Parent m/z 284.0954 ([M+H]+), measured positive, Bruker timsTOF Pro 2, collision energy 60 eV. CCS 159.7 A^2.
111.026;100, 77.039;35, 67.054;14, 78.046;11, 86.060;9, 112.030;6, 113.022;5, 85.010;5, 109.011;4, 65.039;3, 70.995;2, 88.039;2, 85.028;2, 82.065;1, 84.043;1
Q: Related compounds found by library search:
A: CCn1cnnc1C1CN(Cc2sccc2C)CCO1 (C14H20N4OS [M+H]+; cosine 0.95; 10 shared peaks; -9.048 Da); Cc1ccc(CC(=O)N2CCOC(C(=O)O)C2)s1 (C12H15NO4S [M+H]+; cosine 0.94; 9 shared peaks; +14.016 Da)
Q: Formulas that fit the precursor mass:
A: C11H11F2N5O2 (+0.2 ppm), C13H17NO4S (+1.0 ppm), C12H15FN3O2P (-1.7 ppm), C13H15ClFN3O (-2.3 ppm); 27 CHNOPSFCl formulas within 10 ppm
Q: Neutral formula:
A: C13H17NO4S
Q: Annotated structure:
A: C1(CC(=O)O)CN(C(=O)C(C)c2cccs2)CCO1
